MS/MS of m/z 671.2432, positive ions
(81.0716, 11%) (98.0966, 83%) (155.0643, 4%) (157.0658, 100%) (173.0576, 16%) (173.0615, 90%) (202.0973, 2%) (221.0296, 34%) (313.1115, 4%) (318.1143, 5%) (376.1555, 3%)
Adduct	[2M+H]+
Formula	C17H21NO4S
Fragments	318.1143 C17H20NO3S+, 157.0658 C11H9O+, 98.0966 C6H12N+, 81.0716 C6H9+
Smiles	COc1ccc(S(=O)(=O)NC2CCCCC2O)c2ccccc12
Instrument	Bruker timsTOF Pro 2
Collision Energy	60 eV
Ccs	253.4
